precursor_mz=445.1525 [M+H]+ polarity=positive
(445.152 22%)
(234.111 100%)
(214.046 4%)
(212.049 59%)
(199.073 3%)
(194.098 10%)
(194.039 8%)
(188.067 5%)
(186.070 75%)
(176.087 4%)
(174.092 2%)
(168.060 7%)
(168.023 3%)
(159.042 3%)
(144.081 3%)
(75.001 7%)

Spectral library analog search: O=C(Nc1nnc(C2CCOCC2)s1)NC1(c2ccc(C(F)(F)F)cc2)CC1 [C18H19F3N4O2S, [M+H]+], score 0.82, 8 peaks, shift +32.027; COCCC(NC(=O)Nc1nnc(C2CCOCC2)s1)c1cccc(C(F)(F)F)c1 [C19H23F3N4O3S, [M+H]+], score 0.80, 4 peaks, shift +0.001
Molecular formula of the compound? C19H23F3N4O3S
What's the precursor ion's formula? C19H24F3N4O3S+
Structure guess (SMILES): O=C(NCC(CO)Cc1ccccc1C(F)(F)F)Nc1nnc(C2CCOCC2)s1
MS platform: Bruker timsTOF Pro 2
Collision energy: 20/40/60 eV combined
CCS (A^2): 205.3
